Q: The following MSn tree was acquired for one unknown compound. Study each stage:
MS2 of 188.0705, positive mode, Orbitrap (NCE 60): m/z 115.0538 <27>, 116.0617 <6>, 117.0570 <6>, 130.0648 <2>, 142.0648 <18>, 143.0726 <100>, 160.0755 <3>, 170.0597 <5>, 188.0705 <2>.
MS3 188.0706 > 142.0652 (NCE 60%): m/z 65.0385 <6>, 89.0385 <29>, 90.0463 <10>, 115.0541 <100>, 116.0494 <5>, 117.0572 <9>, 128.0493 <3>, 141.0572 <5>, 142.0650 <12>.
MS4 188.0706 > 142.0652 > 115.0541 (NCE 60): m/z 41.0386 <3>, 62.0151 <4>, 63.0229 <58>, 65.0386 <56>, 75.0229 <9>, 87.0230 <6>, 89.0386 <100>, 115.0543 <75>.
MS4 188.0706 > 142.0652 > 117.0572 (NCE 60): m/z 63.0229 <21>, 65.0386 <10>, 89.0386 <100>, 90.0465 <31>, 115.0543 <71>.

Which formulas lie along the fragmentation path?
C11H10NO2+ -(CH2O2)-> C10H8N+ -(CHN)-> C9H7+
C11H10NO2+ -(CH2O2)-> C10H8N+ -(C2H)-> C8H7N+
Ionization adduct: [M+H]+
Proposed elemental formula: C11H9NO2
Q: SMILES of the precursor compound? O=C(O)Cc1cnc2ccccc2c1
Structure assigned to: 2-(QUINOLIN-3-YL)ACETIC ACID
